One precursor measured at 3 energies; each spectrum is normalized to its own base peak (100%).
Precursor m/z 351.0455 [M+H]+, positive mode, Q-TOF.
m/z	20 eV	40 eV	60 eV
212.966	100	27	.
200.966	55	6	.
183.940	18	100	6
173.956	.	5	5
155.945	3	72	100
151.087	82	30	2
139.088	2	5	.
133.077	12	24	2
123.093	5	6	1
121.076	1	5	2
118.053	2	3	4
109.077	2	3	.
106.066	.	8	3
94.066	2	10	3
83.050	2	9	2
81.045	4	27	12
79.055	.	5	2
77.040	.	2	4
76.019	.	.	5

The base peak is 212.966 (C7H6BrN2O+) when the collision energy is low and 155.945 (C5H3BrN+) when it is high.
{"formula": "C14H15BrN4O2", "smiles": "O=C(NCC1CCOC1c1cn[nH]c1)c1ncccc1Br"}
